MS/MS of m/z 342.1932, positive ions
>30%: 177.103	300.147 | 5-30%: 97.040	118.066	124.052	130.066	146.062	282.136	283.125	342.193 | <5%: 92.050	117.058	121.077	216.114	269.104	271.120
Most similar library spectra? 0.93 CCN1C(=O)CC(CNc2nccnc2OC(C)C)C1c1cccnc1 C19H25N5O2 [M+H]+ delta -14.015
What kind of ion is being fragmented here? [M+H]+
Candidate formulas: C15H32FNO2S2 (+0.2 ppm), C18H23N5O2 (+2.2 ppm), C18H31NOS2 (+3.6 ppm), C16H22F3N5 (+9.4 ppm); 32 CHNOPSFCl formulas within 10 ppm
Top-ranked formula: C18H23N5O2
Precursor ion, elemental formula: C18H24N5O2+
Give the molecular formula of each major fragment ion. 300.147 C15H18N5O2+; 177.103 C10H13N2O+; 124.052 C5H6N3O+
Annotated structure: n1ccnc(NCC2CC(=O)N(C)C2c2cccnc2)c1OC(C)C
Instrument: Bruker timsTOF Pro 2
Energy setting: 20/40/60 eV combined
Collision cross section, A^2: 186.1
